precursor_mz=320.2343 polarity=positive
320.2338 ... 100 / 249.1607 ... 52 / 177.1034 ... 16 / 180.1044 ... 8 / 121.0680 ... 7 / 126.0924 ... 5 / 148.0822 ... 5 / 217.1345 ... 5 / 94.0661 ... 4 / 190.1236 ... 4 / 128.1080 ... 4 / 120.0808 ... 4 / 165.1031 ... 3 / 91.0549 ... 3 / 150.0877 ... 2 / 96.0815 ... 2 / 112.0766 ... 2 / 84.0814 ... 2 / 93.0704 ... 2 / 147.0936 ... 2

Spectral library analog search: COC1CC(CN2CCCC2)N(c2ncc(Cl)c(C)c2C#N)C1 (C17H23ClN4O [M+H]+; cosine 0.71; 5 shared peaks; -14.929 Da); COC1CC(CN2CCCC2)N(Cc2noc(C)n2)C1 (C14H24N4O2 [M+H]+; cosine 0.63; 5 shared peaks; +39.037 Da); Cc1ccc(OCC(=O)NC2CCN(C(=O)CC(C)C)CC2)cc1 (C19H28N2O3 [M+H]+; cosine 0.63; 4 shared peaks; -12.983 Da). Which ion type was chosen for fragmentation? [M+H]+. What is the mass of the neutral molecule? 319.2260. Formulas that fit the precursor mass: C16H34NO3P (-1.9 ppm), C18H29N3O2 (+3.3 ppm), C13H27F2N7 (-8.1 ppm), C23H29N (-9.3 ppm); 10 CHNOPSFCl formulas within 10 ppm. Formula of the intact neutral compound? C18H29N3O2. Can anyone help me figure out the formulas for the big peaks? 249.1607 C14H21N2O2+, 180.1044 C10H14NO2+, 177.1034 C10H13N2O+. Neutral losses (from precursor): C4H9N (pyrrolidine) to 249.1607. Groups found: methoxy; tertiary amine; pyrrolidine. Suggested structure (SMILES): COC1CC(CN2CCCC2)N(Cc2noc3c2CCCC3)C1. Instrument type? Bruker timsTOF Pro 2. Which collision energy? stepped 20/40/60 eV. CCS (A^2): 177.4.
